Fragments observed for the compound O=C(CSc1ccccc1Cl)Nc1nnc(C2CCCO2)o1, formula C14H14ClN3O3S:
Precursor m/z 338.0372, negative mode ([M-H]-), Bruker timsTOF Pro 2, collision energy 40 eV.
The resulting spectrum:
m_z 142.9727, h 100, annotation C6H4ClS-; m_z 151.0069, h 39; m_z 154.0621, h 17, annotation C6H8N3O2-; m_z 182.9673, h 34, annotation C8H4ClOS-; m_z 189.0125, h 4; m_z 224.9889, h 89
